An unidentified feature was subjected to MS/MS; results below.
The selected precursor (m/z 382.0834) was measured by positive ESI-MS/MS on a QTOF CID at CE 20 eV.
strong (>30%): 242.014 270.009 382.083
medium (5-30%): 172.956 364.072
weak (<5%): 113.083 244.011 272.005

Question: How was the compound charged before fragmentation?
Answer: [M+H]+
Question: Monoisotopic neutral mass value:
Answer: 381.0759
Question: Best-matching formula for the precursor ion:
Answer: C16H18Cl2N5O2+
Question: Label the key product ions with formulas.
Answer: 364.072 C16H16Cl2N5O+, 270.009 C12H10Cl2NO2+, 242.014 C11H10Cl2NO+, 172.956 C7H3Cl2O+
Question: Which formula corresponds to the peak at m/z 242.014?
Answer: C11H10Cl2NO+
Question: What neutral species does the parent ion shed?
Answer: H2O (water) to 364.072
Question: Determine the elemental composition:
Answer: C16H17Cl2N5O2
Question: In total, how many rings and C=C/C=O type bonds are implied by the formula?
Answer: 10
Question: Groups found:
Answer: amide, benzene ring, pyrrolidine, aryl chloride
Question: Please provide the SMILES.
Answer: n1(C)cnnc1CNC(=O)C1CCCN1C(=O)c1ccc(Cl)c(Cl)c1
Question: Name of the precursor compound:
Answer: 1-(3,4-dichlorobenzoyl)-N-[(4-methyl-4H-1,2,4-triazol-3-yl)methyl]pyrrolidine-2-carboxamide
